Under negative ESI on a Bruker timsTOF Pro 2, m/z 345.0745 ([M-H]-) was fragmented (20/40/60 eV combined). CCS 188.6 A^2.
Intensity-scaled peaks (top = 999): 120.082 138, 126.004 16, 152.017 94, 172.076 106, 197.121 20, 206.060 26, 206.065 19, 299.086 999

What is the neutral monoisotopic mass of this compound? 346.0810
Formula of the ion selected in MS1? C17H17N2O2S2-
Write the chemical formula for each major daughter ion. 299.086 C16H15N2O2S-; 172.076 C11H10NO-; 120.082 C8H10N-
Formula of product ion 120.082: C8H10N-
Precursor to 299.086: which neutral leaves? CH2S
Based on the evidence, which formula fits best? C17H18N2O2S2
double_bond_equivalents: 10
What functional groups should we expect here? amide, thioether, benzene ring, thiophene
What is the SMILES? Cc1cccc(NC(=O)C2CSCN2C(=O)c2ccsc2)c1C
